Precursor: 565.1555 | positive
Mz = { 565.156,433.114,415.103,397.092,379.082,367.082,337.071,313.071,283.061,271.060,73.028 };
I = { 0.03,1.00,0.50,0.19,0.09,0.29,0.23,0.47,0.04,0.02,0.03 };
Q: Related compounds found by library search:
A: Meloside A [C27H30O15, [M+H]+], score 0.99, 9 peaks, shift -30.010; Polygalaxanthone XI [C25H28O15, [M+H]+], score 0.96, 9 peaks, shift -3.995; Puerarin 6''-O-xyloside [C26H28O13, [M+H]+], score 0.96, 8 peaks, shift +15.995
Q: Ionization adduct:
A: [M+H]+
Q: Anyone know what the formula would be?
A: C26H28O14
Q: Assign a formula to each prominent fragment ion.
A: 433.114 C21H21O10+; 415.103 C21H19O9+; 367.082 C20H15O7+; 337.071 C19H13O6+; 313.071 C17H13O6+
Q: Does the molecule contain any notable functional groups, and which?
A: phenol, alcohol, glycoside, benzene ring
Q: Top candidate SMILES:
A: O=c1cc(-c2ccc(O)cc2)oc2cc(O)c(C3OC(CO)C(O)C(O)C3OC3OCC(O)C(O)C3O)c(O)c12
Q: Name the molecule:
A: Isovitexin 2''-O-arabinoside
Q: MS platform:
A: Orbitrap ID-X
Q: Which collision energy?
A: NCE 20
